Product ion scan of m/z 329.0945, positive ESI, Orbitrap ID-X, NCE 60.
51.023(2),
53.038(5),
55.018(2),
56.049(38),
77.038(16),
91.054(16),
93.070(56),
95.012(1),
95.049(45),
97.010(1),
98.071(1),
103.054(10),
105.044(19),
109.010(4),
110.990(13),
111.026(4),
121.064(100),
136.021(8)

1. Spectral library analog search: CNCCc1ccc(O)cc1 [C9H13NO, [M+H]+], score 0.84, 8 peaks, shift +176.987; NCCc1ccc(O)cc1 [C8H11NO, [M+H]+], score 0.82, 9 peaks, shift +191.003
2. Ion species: [M+H]+
3. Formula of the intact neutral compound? C17H16N2O3S
4. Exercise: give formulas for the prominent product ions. 121.064 C8H9O+; 105.044 C6H5N2+; 95.049 C6H7O+; 93.070 C7H9+; 56.049 C3H6N+
5. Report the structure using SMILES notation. N(Cc1cc(-c2cccs2)on1)C(=O)C(C)Oc1ccccc1
